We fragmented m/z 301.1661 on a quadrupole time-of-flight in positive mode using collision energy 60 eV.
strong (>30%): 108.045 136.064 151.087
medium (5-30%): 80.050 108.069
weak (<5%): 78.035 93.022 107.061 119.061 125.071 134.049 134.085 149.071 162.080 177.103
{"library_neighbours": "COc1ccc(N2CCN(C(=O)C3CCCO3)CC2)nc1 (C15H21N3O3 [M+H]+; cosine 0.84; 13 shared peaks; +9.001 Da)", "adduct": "[M+H]+", "formula": "C16H20N4O2", "precursor_ion": "C16H21N4O2+", "rdbe": "9", "smiles": "C1CN(c2ccc(OC)cn2)CCN1C(=O)c1c[nH]cc1C"}
